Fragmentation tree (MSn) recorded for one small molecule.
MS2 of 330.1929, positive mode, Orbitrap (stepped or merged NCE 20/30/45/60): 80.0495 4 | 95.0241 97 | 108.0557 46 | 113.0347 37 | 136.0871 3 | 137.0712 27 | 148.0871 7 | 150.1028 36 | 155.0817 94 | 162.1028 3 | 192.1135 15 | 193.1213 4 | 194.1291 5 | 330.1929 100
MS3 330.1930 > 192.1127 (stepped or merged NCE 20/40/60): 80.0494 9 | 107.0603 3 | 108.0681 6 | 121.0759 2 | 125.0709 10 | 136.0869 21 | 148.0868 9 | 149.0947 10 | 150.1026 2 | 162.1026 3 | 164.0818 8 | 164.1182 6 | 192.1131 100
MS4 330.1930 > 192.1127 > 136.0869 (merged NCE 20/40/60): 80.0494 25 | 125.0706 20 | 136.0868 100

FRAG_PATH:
C17H24N5O2+ -(C7H10N2O)-> C10H14N3O+ -(C3H4O)-> C7H10N3+
{"adduct": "[M+H]+", "formula": "C17H23N5O2", "smiles": "CC(C)n1ccc(C(=O)N(C)c2ccc(N3CCOCC3)nc2)n1"}
